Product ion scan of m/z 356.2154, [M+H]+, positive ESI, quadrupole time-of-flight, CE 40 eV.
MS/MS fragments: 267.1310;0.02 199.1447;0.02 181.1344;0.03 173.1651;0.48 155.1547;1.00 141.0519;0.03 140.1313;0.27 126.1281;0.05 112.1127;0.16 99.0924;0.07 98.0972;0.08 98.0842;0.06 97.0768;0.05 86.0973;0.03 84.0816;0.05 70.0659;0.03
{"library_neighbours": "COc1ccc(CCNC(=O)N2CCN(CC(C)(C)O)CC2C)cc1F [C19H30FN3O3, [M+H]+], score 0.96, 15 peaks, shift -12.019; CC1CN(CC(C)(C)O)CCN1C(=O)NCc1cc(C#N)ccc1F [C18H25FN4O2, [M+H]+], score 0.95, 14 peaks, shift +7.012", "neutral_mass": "355.2071", "formula": "C18H27F2N3O2", "fragments": "173.1651 C9H21N2O+; 155.1547 C9H19N2+; 140.1313 C8H16N2+", "groups": "alcohol, tertiary amine, urea, benzene ring, piperazine, aryl fluoride", "smiles": "CC1CN(CC(C)(C)O)CCN1C(=O)NCCc1cc(F)ccc1F", "name": "N-[2-(2,5-difluorophenyl)ethyl]-4-(2-hydroxy-2-methylpropyl)-2-methylpiperazine-1-carboxamide"}
